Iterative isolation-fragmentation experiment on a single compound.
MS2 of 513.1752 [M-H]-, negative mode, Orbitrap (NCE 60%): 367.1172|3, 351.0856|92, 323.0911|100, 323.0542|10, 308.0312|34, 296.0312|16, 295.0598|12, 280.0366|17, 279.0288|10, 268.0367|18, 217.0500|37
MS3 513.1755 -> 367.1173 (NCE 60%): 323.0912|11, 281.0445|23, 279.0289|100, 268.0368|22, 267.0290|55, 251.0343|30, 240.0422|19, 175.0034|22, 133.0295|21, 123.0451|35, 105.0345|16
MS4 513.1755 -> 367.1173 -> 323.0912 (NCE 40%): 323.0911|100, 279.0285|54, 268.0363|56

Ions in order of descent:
C27H29O10- -(C6H10O4)-> C21H19O6- -(C2H4O)-> C19H15O5-
Give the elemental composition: C27H30O10. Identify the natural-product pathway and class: Shikimates and Phenylpropanoids; Flavonoids; Flavonols. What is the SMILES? O(c1c(-c2ccc(OC)cc2)oc2c(CC=C(C)C)c(O)cc(O)c2c1=O)C1OC(C)C(O)C(O)C1O. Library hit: Baohuoside I. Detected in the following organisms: Epimedium sagittatum, Epimedium pubescens, Epimedium acuminatum, Epimedium sempervirens and 7 more.
